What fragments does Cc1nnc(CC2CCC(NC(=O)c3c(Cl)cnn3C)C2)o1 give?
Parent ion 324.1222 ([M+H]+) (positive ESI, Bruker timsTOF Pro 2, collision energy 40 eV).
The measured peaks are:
143.0010 100 C5H4ClN2O+
165.1029 40 C9H13N2O+
99.0558 39 C4H7N2O+
160.0282 6 C5H7ClN3O+
117.0218 4 C4H6ClN2+
81.0699 2 C6H9+
